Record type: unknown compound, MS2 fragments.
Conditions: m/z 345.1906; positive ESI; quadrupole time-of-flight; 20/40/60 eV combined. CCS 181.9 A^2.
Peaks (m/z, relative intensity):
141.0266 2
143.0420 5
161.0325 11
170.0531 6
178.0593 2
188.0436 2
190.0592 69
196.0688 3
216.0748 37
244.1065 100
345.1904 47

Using [M+H]+, the arithmetic 345.1906 - 1.0073 gives 344.1833 Da for M.
Even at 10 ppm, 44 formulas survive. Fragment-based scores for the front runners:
C11H21FN10O2 +0.1 ppm, 100%
C11H29FN6OS2 +1.4 ppm, 100%
C16H23F3N4O +2.7 ppm, 100%
C14H20N10O +3.4 ppm, 100%
C14H28N6S2 +4.8 ppm, 100%
Coverage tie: C16H23F3N4O and C14H20N10O. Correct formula C16H23F3N4O, mass error +2.7 ppm, RDBE 6.
Observed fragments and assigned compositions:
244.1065 C11H13F3N3+, loss of C5H11NO
216.0748 C9H9F3N3+, loss of C7H15NO
190.0592 C7H7F3N3+, loss of C9H17NO
161.0325 C6H4F3N2+, loss of C10H20N2O
143.0420 C6H5F2N2+, loss of C10H19FN2O
Possible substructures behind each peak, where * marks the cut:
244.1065 *C1CCN(c2nc(C)cc(C(F)(F)F)n2)CC1
161.0325 *c1nc(C)cc(C(F)(F)F)n1
Confirmed: Cc1cc(C(F)(F)F)nc(N2CCC(NC3CCOCC3)CC2)n1 (C16H23F3N4O).
